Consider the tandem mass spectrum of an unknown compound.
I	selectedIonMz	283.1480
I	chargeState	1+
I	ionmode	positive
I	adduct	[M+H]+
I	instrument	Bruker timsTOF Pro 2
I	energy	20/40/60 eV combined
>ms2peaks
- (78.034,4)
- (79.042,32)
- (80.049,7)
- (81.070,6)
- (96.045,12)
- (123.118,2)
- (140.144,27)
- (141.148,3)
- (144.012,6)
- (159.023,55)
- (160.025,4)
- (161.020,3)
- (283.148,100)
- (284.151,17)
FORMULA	C14H22N2O2S
SMILES	O=S(=O)(NCC1CCCCCCC1)c1cccnc1
